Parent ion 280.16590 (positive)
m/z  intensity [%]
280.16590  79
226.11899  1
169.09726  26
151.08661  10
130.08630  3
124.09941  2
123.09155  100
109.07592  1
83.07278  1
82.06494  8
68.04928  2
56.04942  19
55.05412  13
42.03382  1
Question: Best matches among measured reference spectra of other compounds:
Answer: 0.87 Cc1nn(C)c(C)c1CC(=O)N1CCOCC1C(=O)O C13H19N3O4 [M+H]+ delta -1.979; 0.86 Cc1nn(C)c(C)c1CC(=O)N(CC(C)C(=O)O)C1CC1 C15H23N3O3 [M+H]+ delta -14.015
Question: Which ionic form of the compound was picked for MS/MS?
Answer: [M+H]+
Question: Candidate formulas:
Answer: C14H21N3O3 (+1.2 ppm), C12H23F2N3S (+2.0 ppm), C11H22FN3O4 (-2.9 ppm), C9H22ClN7O (+4.3 ppm), C8H22N7O2P (+4.9 ppm); 6 CHNOPSFCl formulas within 5 ppm
Question: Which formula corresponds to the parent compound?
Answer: C14H21N3O3
Question: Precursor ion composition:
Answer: C14H22N3O3+
Question: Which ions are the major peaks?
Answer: 151.08661 C8H11N2O+, 123.09155 C7H11N2+, 82.06494 C5H8N+, 56.04942 C3H6N+, 55.05412 C4H7+
Question: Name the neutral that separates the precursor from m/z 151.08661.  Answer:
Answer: C6H11NO2
Question: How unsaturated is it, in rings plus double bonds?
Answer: 6
Question: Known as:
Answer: 2-[N-(cyclopropylmethyl)-2-(1,3,5-trimethyl-1H-pyrazol-4-yl)acetamido]acetic acid
Question: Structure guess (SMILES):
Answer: Cc1nn(C)c(C)c1CC(=O)N(CC(=O)O)CC1CC1
Question: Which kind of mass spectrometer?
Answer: Orbitrap ID-X, MSn scans merged into one pseudo-MS2
Question: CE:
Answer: NCE 20/30/40/45/60 merged
